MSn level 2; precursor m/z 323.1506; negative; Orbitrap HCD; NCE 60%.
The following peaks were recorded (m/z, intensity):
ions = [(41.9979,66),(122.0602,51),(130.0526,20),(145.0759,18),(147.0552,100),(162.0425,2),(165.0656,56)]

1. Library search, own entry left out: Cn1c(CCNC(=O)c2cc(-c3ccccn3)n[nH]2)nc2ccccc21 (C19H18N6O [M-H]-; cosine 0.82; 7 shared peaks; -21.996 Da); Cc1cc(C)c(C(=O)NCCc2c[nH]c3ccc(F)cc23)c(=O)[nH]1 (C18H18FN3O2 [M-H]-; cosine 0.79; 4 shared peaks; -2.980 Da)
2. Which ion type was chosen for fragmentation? [M-H]-
3. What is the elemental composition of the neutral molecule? C18H20N4O2
4. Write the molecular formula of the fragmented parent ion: C18H19N4O2-
5. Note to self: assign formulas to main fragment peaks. 165.0656 C8H9N2O2-; 147.0552 C8H7N2O-; 130.0526 C8H6N2-; 122.0602 C7H8NO-; 41.9979 CNO-
6. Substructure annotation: amide; benzene ring; pyridine; imidazole
7. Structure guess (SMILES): Cc1cc(C)[nH]c(=O)c1C(=O)NCCc1nc2ccccc2n1C
